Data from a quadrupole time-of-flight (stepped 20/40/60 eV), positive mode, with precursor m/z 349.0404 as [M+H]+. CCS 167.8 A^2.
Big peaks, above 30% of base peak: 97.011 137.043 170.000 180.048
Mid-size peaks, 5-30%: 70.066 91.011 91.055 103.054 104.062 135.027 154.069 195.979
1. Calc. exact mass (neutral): 348.0326
2. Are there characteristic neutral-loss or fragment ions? 70.066 = pyrrolinium (proline/pyrrolidine immonium)
3. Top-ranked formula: C12H11F3N4OS2
4. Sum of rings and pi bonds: 8
5. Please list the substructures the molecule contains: urea, pyrrolidine, thiophene, trifluoromethyl
6. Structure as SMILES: O=C(Nc1nnc(C(F)(F)F)s1)N1CCCC1c1cccs1
